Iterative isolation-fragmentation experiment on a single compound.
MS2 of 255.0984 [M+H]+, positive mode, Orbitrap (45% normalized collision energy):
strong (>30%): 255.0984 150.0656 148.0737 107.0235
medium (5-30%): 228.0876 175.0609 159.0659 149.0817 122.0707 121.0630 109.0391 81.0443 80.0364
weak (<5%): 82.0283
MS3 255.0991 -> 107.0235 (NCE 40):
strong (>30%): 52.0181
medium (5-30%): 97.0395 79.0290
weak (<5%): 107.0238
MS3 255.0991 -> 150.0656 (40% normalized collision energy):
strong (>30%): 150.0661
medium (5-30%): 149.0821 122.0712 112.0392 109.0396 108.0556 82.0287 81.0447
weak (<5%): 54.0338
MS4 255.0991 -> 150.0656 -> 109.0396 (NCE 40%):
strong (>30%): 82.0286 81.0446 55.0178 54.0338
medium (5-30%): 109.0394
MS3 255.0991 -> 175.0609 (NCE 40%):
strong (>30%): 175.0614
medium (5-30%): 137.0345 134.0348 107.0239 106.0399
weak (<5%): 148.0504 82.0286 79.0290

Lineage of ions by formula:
C12H11N6O+ -(C7H8N4)-> C5H3N2O+
C12H11N6O+ -(C4H4N2)-> C8H7N4O+
- Provide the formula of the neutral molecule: C12H10N6O
- Report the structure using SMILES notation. n1c(C)nc2ccc(NC(=O)c3cncnc3)cn12
- What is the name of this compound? N-{2-methyl-[1,2,4]triazolo[1,5-a]pyridin-6-yl}pyrimidine-5-carboxamide
